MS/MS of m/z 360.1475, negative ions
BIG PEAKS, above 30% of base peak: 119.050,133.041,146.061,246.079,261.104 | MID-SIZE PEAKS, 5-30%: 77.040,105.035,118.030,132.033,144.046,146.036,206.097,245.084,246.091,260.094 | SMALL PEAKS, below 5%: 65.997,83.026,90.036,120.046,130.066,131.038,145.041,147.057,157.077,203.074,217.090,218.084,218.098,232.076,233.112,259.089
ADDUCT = [M-H]-
NEUTRAL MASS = 361.1539
FORMULA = C20H19N5O2
FRAGMENTS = 157.077 C10H9N2-; 146.036 C7H4N3O-; 145.041 C8H5N2O-; 130.066 C9H8N-
SMILES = C(=O)(CCn1nnc2ccccc2c1=O)NCc1ccc2[nH]c(C)cc2c1
NAME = N-[(2-methyl-1H-indol-5-yl)methyl]-3-(4-oxo-3,4-dihydro-1,2,3-benzotriazin-3-yl)propanamide
INSTRUMENT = Bruker timsTOF Pro 2
COLLISION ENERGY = 40 eV
CCS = 174.1
